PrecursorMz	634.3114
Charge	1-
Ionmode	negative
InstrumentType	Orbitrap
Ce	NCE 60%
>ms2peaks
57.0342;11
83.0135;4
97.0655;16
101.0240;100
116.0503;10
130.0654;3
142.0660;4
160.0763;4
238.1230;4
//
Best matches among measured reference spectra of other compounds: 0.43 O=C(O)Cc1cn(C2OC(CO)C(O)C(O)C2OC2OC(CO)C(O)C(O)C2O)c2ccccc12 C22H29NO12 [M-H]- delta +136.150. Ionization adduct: [M+HCOO]-. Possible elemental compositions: C20H48N9O7PS (-0.5 ppm), C31H53Cl2NO3S (+1.5 ppm), C21H45ClFN9O7 (+3.0 ppm), C34H43N3O6 (-3.4 ppm); 154 CHNOPSFCl formulas within 5 ppm. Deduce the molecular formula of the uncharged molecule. C34H43N3O6. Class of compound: Indoles. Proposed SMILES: CC(=O)NC1CC(=O)C23C(=O)NC(Cc4c[nH]c5ccccc45)C2C(C)=C(C)C(O)C3C=CCC(C)C=C(C)C(O)C1O.
